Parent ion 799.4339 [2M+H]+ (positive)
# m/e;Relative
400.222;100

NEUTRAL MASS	399.2131
FORMULA	C18H25N9O2
PRECURSOR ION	C36H51N18O4+
FRAGMENTS	400.222 C18H26N9O2+
INSTRUMENT	Bruker timsTOF Pro 2
COLLISION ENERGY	20 eV
